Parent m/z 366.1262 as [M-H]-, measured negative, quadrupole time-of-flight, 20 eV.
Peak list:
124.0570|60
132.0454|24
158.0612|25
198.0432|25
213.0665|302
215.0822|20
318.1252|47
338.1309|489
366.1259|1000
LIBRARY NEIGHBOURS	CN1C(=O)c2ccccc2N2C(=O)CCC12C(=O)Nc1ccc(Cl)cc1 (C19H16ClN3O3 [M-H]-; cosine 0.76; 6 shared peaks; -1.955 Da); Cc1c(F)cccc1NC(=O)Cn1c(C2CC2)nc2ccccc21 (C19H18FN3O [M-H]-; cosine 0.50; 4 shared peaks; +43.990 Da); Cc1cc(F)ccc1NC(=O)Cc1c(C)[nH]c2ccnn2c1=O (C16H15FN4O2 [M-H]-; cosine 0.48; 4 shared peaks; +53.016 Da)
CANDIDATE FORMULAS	C11H20F2N7O3P (+0.4 ppm), C20H18FN3O3 (+0.7 ppm), C23H17N3O2 (+3.8 ppm), C15H27ClFN3S2 (+4.3 ppm), C9H24ClF2N7O2S (-9.3 ppm); 89 CHNOPSFCl formulas within 10 ppm
FORMULA	C20H18FN3O3
FRAGMENTS	338.1309 C19H17FN3O2-, 213.0665 C12H9N2O2-, 124.0570 C7H7FN-
SMILES	Cc1ccc(F)c(NC(=O)C23CCC(=O)N2c2ccccc2C(=O)N3C)c1
